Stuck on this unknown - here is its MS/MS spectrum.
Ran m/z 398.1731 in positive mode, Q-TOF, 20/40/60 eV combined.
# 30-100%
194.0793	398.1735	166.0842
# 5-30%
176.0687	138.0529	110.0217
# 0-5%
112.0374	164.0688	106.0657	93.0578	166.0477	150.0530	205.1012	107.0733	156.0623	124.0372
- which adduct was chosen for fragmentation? [M+H]+
- Provide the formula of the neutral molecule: C16H26F3N3O3S
- Propose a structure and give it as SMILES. O=C(C1CCN(CC(F)(F)F)CC1)N1CC(S(=O)(=O)NC2CCCC2)C1
